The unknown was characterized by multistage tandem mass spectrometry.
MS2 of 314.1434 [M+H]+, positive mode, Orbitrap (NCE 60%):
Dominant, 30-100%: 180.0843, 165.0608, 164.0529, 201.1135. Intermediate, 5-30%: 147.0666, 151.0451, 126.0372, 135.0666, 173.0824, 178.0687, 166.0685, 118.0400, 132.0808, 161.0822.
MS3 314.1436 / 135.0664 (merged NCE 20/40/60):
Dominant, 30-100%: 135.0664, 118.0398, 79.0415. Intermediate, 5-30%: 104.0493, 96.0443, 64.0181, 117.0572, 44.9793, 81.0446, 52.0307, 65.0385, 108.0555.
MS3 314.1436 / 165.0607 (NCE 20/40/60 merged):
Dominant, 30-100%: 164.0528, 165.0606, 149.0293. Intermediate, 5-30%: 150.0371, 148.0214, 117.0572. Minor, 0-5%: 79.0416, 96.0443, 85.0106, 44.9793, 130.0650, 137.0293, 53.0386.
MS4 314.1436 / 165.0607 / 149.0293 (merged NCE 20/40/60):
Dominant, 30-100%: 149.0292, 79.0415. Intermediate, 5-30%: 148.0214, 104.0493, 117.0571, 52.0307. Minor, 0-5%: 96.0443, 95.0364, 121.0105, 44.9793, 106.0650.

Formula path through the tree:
C16H20N5S+, minus C10H13NS gives C6H7N4+
C16H20N5S+, minus C7H9N4 gives C9H11NS+, minus CH4 gives C8H7NS+
Q: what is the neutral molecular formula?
C16H19N5S
Structure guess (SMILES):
CCc1csc(C2CCCN(c3ncnc4[nH]ccc34)C2)n1
